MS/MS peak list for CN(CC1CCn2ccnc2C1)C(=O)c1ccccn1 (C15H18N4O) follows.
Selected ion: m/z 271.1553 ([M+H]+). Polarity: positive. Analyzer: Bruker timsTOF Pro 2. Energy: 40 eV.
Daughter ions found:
78.0349   0.34; 81.0462   0.10; 106.0297   0.12; 106.0536   0.06; 107.0612   0.07; 119.0611   0.15; 120.0691   0.18; 121.0769   0.20; 133.0766   0.12; 134.0847   0.12; 135.0930   1.00; 174.1045   0.05; 210.1022   0.34; 212.1192   0.05; 225.1142   0.74; 237.1143   0.72; 240.1135   0.11; 253.1457   0.59; 271.1554   0.05
